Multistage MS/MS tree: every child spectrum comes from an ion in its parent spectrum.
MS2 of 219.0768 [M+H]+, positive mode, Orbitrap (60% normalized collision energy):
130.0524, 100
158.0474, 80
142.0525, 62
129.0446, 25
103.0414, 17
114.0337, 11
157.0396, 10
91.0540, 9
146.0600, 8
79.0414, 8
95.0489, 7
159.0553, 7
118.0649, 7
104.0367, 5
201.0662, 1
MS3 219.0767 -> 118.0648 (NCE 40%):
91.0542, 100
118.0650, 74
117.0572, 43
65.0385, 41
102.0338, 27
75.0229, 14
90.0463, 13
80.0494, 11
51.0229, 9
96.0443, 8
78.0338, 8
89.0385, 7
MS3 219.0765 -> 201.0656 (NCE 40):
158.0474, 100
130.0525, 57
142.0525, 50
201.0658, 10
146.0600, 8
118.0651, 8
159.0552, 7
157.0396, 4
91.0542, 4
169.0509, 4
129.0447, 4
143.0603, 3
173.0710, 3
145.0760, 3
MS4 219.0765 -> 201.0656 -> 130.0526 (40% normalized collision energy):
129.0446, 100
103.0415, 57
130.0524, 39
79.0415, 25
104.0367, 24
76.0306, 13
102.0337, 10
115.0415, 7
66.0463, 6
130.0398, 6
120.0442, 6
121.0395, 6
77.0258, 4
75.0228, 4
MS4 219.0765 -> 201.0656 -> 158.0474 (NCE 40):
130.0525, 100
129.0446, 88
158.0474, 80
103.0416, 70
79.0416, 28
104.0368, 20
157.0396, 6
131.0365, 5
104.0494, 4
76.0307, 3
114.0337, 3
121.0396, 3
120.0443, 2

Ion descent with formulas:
C11H11N2O3+ -(H2O)-> C11H9N2O2+ -(C3H3O2)-> C8H6N2+
C11H11N2O3+ -(H2O)-> C11H9N2O2+ -(C2H3O)-> C9H6N2O+
Formula	C11H10N2O3
Smiles	COc1ccc(-n2ccc(C(=O)O)n2)cc1
Name	1-(4-methoxyphenyl)-1H-pyrazole-3-carboxylic acid
